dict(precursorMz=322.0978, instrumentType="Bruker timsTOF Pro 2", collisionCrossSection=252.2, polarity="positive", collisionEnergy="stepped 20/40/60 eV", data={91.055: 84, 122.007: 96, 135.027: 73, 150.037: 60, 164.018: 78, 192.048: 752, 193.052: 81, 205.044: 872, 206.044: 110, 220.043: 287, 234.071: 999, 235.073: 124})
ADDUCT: [M+H]+
PRECURSOR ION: C13H16N5O3S+
FORMULA: C13H15N5O3S
RDBE: 9
GROUPS: ester, amide, methoxy, thiophene
SMILES: n1(CC(=O)Nc2sc3c(c2C(=O)OC)CCCC3)cnnn1
NAME: methyl 2-[2-(1H-1,2,3,4-tetrazol-1-yl)acetamido]-4,5,6,7-tetrahydro-1-benzothiophene-3-carboxylate
